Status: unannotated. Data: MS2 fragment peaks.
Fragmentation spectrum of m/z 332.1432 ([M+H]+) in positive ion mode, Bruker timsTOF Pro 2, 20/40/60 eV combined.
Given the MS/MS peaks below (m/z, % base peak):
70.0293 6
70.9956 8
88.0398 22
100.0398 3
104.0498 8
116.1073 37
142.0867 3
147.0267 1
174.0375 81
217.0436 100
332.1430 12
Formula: C17H21N3O2S
Smiles: CC1CCOCCN1C(=O)NCc1csc(-c2ccccc2)n1
